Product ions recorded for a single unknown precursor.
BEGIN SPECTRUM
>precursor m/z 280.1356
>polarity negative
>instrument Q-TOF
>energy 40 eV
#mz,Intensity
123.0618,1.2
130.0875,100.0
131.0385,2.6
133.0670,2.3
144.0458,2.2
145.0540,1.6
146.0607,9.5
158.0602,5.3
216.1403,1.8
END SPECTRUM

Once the [M-H]- adduct is accounted for, M = 280.1356 + 1.0073 = 281.1429 Da.
17 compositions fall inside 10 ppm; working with C15H20FNO3 (+0.6 ppm; RDBE 6).
Fragment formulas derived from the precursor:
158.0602 C10H8NO-, loss of C5H11FO2
146.0607 C9H8NO-, loss of C6H11FO2
130.0875 C6H12NO2-, loss of C9H7FO
Fragments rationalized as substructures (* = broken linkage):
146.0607 *NC(=O)C(C)c1ccccc1*
130.0875 *NC(C(=O)O)C(C)CC
The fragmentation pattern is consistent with CCC(C)C(NC(=O)C(C)c1ccccc1F)C(=O)O, formula C15H20FNO3.
